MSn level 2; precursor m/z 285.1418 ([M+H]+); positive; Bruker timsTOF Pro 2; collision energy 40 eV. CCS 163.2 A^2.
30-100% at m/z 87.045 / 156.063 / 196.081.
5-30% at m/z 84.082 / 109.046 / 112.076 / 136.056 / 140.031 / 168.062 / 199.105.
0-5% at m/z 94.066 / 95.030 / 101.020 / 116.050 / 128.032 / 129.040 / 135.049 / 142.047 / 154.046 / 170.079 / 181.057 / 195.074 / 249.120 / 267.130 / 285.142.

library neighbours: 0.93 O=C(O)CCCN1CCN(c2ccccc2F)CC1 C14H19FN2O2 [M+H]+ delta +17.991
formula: C14H18F2N2O2
fragments: 196.081 C10H10F2N2+; 156.063 C8H8F2N+; 87.045 C4H7O2+
smiles: O=C(O)CCCN1CCN(c2cc(F)ccc2F)CC1
